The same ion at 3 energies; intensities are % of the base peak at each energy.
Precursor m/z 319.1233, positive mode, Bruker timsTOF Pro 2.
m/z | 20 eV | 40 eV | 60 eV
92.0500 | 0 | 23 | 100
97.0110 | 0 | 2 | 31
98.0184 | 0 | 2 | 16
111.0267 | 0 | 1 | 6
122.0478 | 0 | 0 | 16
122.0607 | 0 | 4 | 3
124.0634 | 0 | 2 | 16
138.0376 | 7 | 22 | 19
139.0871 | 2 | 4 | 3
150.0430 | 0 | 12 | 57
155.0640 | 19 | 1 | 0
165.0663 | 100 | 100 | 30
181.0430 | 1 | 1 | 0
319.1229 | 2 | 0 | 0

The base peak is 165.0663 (C8H9N2O2+) when the collision energy is low and 92.0500 (C6H6N+) when it is high.
ADDUCT	[M+H]+
FRAGMENTS	165.0663 C8H9N2O2+; 155.0640 C7H11N2S+; 150.0430 C7H6N2O2+; 138.0376 C7H8NS+; 124.0634 C6H8N2O+; 122.0478 C6H6N2O+; 92.0500 C6H6N+
FORMULA	C15H18N4O2S
SMILES	COc1ccc(C)nc1NC(=O)NCc1nc(C2CC2)cs1
NAME	3-[(4-cyclopropyl-1,3-thiazol-2-yl)methyl]-1-(3-methoxy-6-methylpyridin-2-yl)urea
